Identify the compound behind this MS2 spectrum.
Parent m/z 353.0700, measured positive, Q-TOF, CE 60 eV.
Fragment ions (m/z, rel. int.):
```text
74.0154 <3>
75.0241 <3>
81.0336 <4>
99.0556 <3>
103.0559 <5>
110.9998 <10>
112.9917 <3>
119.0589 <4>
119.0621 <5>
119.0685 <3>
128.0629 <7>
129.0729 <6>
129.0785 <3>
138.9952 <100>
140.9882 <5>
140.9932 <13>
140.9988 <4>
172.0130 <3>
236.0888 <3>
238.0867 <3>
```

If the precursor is [M+Na]+, then M = 353.0700 - 22.9892 = 330.0808 Da.
Elemental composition C14H19ClN2O3S (+0.9 ppm, RDBE 6), picked from 83 formulas within 10 ppm.
Formulas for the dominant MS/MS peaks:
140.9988 C4H6NaO2S+, loss of C10H13ClN2O
138.9952 C7H4ClO+, loss of C7H15N2NaO2S
110.9998 C6H4Cl+, loss of C8H15N2NaO3S
81.0336 C5H5O+, loss of C9H14ClN2NaO2S
75.0241 C6H3+, loss of C8H16ClN2NaO3S
Interpreted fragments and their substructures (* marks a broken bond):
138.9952 *C(=O)c1ccccc1Cl
110.9998 *c1ccccc1Cl
75.0241 *c1ccccc1*
This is N-{[1-(2-chlorobenzoyl)piperidin-2-yl]methyl}methanesulfonamide (C14H19ClN2O3S): c1(C(=O)N2CCCCC2CNS(C)(=O)=O)ccccc1Cl
The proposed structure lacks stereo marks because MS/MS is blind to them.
